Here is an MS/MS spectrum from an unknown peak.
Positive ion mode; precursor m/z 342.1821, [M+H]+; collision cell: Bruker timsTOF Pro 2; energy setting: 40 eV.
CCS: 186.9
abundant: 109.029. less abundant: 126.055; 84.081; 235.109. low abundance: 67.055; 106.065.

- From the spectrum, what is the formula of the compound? C19H23N3O3
- Identify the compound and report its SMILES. Cc1ccc(NC(=O)N2CCC(NC(=O)c3ccc(C)o3)CC2)cc1
